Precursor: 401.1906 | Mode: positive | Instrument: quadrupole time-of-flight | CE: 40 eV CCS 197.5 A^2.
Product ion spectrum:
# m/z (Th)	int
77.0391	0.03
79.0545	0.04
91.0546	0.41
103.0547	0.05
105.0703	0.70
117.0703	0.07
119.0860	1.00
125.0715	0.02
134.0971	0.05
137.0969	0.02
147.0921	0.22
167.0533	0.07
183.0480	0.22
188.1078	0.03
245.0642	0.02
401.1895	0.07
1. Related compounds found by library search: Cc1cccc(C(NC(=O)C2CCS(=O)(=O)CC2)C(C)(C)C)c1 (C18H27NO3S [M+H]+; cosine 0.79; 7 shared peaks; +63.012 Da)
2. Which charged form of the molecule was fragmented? [M+H]+
3. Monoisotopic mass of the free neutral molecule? 400.1821
4. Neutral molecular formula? C22H28N2O3S
5. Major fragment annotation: 183.0480 C9H11O2S+, 167.0533 C9H11OS+, 134.0971 C9H12N+, 119.0860 C9H11+, 117.0703 C9H9+, 105.0703 C8H9+, 103.0547 C8H7+, 91.0546 C7H7+
6. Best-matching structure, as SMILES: CC(C)c1ccc(S(=O)(=O)NCC2CC(=O)N(CCc3ccccc3)C2)cc1
